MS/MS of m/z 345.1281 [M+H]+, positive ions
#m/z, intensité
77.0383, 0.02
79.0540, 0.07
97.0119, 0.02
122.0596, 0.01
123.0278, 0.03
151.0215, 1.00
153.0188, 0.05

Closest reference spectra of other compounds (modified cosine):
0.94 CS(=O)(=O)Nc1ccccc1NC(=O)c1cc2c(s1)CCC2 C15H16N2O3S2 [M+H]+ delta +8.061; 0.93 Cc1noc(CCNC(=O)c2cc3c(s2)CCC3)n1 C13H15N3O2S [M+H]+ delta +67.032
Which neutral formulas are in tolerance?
C13H15F3N6O2 (-0.1 ppm), C12H22F2N2O5S (-2.7 ppm), C16H14F2N6O (+3.2 ppm), C18H20N2O3S (+4.0 ppm); 77 CHNOPSFCl formulas within 10 ppm
Which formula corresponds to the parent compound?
C18H20N2O3S
Sum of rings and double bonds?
10
Structure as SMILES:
COc1ccc(C)cc1NC(=O)CNC(=O)c1cc2c(s1)CCC2
Which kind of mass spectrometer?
Bruker timsTOF Pro 2
Energy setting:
60 eV
CCS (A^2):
265.6
